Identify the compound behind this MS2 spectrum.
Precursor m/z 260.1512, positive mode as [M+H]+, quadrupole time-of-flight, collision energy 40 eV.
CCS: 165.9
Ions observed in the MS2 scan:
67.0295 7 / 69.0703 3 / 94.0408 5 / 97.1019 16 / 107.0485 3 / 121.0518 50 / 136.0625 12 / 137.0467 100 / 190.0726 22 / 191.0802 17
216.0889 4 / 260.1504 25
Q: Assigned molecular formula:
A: C13H17N5O
Q: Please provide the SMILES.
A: CC(c1nc(-c2cc(N)ncn2)no1)C1CCCC1
